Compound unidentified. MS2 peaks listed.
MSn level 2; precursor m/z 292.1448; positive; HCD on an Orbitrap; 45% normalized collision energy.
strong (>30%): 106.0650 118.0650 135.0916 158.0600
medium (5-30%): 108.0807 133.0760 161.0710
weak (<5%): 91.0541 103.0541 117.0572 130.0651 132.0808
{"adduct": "[M+H]+", "formula": "C18H17N3O", "smiles": "C1CN(C(=O)c2cc3cccc(C)c3[nH]2)Cc2cccnc21"}
